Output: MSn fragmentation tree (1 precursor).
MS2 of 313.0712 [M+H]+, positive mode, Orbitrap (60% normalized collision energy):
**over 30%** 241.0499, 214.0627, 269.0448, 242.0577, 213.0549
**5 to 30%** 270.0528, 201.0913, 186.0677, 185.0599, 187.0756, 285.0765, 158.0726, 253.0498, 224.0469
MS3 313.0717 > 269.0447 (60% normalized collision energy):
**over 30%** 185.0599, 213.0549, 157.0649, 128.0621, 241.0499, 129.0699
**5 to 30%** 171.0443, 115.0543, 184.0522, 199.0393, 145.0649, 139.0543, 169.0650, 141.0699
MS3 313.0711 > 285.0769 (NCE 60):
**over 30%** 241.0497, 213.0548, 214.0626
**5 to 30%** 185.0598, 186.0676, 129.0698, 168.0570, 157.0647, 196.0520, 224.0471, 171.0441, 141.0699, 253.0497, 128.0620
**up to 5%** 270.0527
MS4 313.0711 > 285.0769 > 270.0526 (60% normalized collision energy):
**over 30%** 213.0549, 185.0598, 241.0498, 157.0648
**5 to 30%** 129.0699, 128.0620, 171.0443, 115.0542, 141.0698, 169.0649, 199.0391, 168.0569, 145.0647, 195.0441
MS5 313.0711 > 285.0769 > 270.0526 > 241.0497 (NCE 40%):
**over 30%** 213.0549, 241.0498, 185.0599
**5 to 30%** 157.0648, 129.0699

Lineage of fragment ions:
C17H13O6+ -(C2H4O)-> C15H9O5+
C17H13O6+ -(CO)-> C16H13O5+ -(CH3)-> C15H10O5+ -(CHO)-> C14H9O4+
Question: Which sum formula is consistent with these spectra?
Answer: C17H12O6
Question: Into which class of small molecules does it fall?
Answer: Furanocoumarins
Question: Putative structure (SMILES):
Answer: COc1cc2c(c3oc(=O)c4c(c13)CCC4=O)C1C=COC1O2
Question: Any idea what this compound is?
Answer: AFLATOXIN B1
